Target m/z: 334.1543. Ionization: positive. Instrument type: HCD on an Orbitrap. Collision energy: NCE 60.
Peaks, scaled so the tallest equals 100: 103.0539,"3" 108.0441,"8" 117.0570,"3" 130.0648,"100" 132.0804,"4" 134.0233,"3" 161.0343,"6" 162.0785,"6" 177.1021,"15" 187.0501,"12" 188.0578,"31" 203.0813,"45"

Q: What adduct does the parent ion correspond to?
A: [M+H]+
Q: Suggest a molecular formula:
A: C20H19N3O2
Q: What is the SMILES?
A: C(=O)(Cc1c[nH]c2ccccc12)Nc1ccc2oc(C(C)C)nc2c1
